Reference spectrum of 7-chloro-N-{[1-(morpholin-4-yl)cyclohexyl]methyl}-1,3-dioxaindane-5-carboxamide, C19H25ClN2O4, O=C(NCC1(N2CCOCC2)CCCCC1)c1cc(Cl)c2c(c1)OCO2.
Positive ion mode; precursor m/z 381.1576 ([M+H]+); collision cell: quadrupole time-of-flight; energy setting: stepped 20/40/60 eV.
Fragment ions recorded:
# >30%
182.985 [C8H4ClO3+]; 294.089 [C15H17ClNO3+]; 381.158 [C19H26ClN2O4+]
# 5-30%
88.076 [C4H10NO+]; 95.086 [C7H11+]; 154.990 [C7H4ClO2+]
